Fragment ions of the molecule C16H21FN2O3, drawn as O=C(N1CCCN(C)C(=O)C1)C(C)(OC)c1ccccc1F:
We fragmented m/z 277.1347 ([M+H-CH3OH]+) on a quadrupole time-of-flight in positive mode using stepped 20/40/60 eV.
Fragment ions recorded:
75.0240:6 101.0394:42 121.0455:100[C8H6F+] 129.0456:4 149.0404:17[C9H6FO+] 220.1142:5[C13H15FNO+] 249.1407:3[C14H18FN2O+] 277.1357:17[C15H18FN2O2+]
Collision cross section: 157.3
